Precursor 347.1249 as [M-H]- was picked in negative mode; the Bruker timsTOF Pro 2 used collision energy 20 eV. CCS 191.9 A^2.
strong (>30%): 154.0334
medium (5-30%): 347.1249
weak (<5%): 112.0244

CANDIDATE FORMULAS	C18H21FN2O2S (+4.0 ppm), C15H25FN2O2S2 (-5.7 ppm), C10H25N2O9P (+6.9 ppm), C15H19F3N2O4 (+7.1 ppm), C11H18F2N8OS (+8.5 ppm); 84 CHNOPSFCl formulas within 10 ppm
FORMULA	C18H21FN2O2S
RDBE	9
SMILES	CC(=O)NCc1ccc(C(=O)NCC(C)(C)c2ccc(F)cc2)s1
